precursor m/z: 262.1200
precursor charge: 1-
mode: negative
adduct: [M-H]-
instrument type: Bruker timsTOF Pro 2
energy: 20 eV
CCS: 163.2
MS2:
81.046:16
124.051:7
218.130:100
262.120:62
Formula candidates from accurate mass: C13H17N3O3 (+1.1 ppm), C8H18ClN7O (+4.3 ppm), C13H17F4N (-9.3 ppm); 11 CHNOPSFCl formulas within 10 ppm
Formula: C13H17N3O3
Which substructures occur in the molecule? carboxylic acid, amide, pyrrolidine, imidazole
What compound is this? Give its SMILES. Cn1cncc1C(=O)N1CC(C(=O)O)C(C2CC2)C1
